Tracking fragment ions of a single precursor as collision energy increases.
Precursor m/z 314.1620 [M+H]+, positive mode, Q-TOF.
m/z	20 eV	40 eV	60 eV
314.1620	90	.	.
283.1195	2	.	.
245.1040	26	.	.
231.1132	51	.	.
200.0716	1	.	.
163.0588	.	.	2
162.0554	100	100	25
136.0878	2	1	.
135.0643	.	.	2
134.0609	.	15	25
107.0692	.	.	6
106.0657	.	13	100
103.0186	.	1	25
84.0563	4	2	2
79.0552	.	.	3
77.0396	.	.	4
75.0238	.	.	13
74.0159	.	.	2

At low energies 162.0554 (C9H8NO2+) dominates the spectrum; 106.0657 (C7H8N+) does so at high energies.
1. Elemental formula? C16H19N5O2
2. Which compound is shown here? N-methyl-3-[2-(4-methyl-4H-1,2,4-triazol-3-yl)pyrrolidine-1-carbonyl]benzamide
3. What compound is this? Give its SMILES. CNC(=O)c1cccc(C(=O)N2CCCC2c2nncn2C)c1
